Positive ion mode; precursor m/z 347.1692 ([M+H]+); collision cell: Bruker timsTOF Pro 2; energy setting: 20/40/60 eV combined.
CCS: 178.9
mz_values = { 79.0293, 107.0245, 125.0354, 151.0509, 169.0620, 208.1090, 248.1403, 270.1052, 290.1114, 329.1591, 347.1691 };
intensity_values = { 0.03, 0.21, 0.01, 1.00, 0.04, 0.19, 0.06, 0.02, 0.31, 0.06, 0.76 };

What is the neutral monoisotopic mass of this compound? 346.1617
Formulas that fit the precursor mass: C16H25F2N2O2P (-0.7 ppm), C15H21F3N4O2 (+0.8 ppm), C12H28ClFN4O2S (+4.0 ppm), C15H27ClN4OS (+7.3 ppm), C17H28ClFN2S (-7.7 ppm); 57 CHNOPSFCl formulas within 10 ppm
What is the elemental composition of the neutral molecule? C15H21F3N4O2
Which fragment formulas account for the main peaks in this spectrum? 290.1114 C12H15F3N3O2+; 151.0509 C7H7N2O2+; 107.0245 C5H3N2O+
Which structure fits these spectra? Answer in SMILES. C1OCCn2cc(C(=O)N3CC(C)N(CC(F)(F)F)C(C)C3)nc21
Identify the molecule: (2R,6S)-4-{5H,6H,8H-imidazo[2,1-c][1,4]oxazine-2-carbonyl}-2,6-dimethyl-1-(2,2,2-trifluoroethyl)piperazine
